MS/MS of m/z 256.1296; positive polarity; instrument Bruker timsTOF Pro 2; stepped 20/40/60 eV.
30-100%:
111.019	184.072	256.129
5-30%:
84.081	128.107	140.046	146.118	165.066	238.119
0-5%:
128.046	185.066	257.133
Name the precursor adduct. [M+H]+. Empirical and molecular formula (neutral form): C11H17N3O4. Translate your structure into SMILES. c1(C(=O)N2CC(CO)OC(C)(C)C2)cc(=O)[nH][nH]1.
